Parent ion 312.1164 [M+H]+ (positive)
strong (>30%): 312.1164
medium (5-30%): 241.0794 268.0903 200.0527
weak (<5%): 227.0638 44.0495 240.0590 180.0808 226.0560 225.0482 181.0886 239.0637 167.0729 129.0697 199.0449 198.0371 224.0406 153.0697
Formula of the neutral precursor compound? C17H17N3OS
Which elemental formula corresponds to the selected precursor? C17H18N3OS+
Fragment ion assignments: 268.0903 C15H14N3S+, 240.0590 C13H10N3S+, 227.0638 C13H11N2S+, 44.0495 C2H6N+
Present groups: benzene ring; morpholine; thiophene; pyrimidine
Propose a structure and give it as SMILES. c1ccccc1-c1c(C)sc2ncnc(N3CCOCC3)c12
Which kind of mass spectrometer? Orbitrap ID-X, MSn scans merged into one pseudo-MS2
Which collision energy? merged NCE 15/20/40/60
